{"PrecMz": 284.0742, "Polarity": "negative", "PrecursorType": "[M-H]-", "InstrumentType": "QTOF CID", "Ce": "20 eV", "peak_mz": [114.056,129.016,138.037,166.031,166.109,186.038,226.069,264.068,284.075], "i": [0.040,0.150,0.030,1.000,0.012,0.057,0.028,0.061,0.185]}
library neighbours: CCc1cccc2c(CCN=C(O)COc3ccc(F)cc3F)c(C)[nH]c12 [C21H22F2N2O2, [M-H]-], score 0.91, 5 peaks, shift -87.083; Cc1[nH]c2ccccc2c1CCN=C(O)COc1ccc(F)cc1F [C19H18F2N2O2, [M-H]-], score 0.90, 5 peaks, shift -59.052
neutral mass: 285.0813
formula: C13H13F2NO4
fragments: 264.068 C13H11FNO4-, 186.038 C8H6F2NO2-, 166.031 C8H5FNO2-, 129.016 C6H3F2O-, 114.056 C5H8NO2-
smiles: C(=O)(COc1ccc(F)cc1F)NC1CC(C(=O)O)C1
